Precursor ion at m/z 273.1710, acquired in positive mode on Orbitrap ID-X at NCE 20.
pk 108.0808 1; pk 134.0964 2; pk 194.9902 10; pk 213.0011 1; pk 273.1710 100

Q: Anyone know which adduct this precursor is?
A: [M+H]+
Q: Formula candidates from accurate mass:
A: C15H20N4O (0.0 ppm), C15H28S2 (+1.8 ppm), C12H21FN4O2 (-4.2 ppm), C10H20F4N4 (+4.8 ppm), C14H24O5 (+5.0 ppm); 6 CHNOPSFCl formulas within 5 ppm
Q: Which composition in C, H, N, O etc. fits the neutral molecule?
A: C15H20N4O
Q: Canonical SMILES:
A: CC(NC(=O)c1cc(C)nn1C)c1ccncc1CC
Q: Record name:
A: N-[1-(3-ethylpyridin-4-yl)ethyl]-1,3-dimethyl-1H-pyrazole-5-carboxamide
